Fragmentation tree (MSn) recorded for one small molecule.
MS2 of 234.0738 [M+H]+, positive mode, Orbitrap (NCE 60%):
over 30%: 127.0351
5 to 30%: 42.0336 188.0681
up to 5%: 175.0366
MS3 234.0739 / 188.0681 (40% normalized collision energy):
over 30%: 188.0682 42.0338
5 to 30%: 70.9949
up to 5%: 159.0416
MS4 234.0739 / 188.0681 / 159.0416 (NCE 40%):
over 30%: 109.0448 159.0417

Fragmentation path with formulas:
C10H11F3NO2+, minus CH2O2 gives C9H9F3N+, minus CH3N gives C8H6F3+
Formula	C10H10F3NO2
Smiles	CNC(C(=O)O)c1ccc(C(F)(F)F)cc1
